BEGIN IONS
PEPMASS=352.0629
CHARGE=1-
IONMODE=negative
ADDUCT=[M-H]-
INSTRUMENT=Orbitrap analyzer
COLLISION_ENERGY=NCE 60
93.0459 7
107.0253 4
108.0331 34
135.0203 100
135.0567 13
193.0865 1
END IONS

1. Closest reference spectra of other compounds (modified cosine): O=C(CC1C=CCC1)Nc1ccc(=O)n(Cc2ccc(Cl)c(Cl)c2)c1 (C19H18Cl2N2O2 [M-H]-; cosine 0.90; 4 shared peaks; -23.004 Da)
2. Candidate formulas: C16H17Cl2N3O2 (+1.1 ppm), C12H17F6NS2 (-1.4 ppm), C15H17ClN3O3P (+1.6 ppm), C14H12F5NO4 (+4.3 ppm); 58 CHNOPSFCl formulas within 5 ppm
3. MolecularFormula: C16H17Cl2N3O2
4. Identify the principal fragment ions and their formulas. 135.0567 C7H7N2O-; 135.0203 C6H3N2O2-; 107.0253 C5H3N2O-; 93.0459 C5H5N2-
5. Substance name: 3-amino-N-{1-[(3,4-dichlorophenyl)methyl]-6-oxo-1,6-dihydropyridin-3-yl}butanamide
6. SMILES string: CC(N)CC(=O)Nc1ccc(=O)n(Cc2ccc(Cl)c(Cl)c2)c1
